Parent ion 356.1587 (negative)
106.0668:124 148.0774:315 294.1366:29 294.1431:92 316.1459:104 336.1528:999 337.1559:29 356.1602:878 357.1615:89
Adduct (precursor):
[M-H]-
Possible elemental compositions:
C17H22F3N3O2 (-1.2 ppm), C18H26F2NO2P (-2.6 ppm), C14H32ClN3OS2 (-4.4 ppm), C13H27NO10 (+6.9 ppm); 51 CHNOPSFCl formulas within 10 ppm
State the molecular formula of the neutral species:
C17H22F3N3O2
SMILES:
CC(=O)Nc1ccc(C)c(C(=O)NCC2CCN(CC(F)(F)F)C2)c1
MS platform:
Bruker timsTOF Pro 2
CE:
stepped 20/40/60 eV
CCS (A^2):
180.2
